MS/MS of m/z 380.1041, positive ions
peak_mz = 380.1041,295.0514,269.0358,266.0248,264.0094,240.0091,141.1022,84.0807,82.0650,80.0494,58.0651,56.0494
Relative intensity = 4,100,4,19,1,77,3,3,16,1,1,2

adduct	[M+H]+
formula	C17H19Cl2N5O
fragments	295.0514 C13H13Cl2N4+, 269.0358 C11H11Cl2N4+, 266.0248 C12H10Cl2N3+, 240.0091 C10H8Cl2N3+, 82.0650 C5H8N+
smiles	O=C(CN1CCN(c2cnc3cc(Cl)c(Cl)cc3n2)CC1)NC1CC1
instrument	Orbitrap ID-X
collision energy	30% (normalized)
